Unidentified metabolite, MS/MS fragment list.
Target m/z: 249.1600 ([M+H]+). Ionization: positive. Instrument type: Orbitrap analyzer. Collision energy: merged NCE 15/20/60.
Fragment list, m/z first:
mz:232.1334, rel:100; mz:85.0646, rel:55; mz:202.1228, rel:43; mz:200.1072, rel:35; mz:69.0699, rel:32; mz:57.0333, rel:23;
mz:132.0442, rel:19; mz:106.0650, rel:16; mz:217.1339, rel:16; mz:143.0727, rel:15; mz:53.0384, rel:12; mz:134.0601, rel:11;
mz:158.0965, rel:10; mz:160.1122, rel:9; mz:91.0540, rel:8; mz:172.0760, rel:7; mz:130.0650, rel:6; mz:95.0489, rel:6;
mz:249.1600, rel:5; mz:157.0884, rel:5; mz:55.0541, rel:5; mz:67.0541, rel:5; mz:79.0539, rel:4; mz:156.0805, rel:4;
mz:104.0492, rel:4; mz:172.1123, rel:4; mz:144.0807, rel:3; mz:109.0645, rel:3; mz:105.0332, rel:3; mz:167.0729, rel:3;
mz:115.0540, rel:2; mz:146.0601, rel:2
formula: C14H20N2O2
smiles: COC1(CC(=O)Nc2cccc(CN)c2)CCC1
